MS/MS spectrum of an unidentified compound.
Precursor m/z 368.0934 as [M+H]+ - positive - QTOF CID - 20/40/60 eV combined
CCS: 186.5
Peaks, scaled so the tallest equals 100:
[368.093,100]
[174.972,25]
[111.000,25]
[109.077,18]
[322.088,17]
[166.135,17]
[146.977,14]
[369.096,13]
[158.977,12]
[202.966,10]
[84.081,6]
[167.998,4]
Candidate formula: C17H19Cl2N3O2. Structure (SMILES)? Cn1nccc1C1CCN(C(C(=O)O)c2cccc(Cl)c2Cl)CC1.
